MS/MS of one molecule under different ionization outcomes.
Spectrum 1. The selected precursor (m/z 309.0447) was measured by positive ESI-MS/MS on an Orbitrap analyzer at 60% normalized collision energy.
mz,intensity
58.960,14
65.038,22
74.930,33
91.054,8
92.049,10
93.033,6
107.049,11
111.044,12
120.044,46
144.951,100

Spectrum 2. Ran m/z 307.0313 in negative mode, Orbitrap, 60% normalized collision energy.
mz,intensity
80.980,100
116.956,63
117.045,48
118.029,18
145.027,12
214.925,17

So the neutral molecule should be 308.0374 from 309.0447 as [M+H]+; 308.0386 from 307.0313 as [M-H]-.
Give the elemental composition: C14H13ClN2O2S. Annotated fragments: from the [M+H]+ precursor, 144.951 C5H2ClOS+; 120.044 C7H6NO+; 107.049 C7H7O+; 92.049 C6H6N+; 65.038 C5H5+. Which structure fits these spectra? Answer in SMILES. c1cc(C(=O)NN=Cc2ccccc2OCC)sc1Cl.
